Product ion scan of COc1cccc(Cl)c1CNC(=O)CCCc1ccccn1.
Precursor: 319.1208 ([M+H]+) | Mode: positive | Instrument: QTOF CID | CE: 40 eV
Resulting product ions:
{91.054, 0.02}, {92.049, 0.05}, {120.081, 1.00}, {125.016, 0.16},
{127.031, 0.03}, {148.076, 0.44}, {155.026, 0.13}
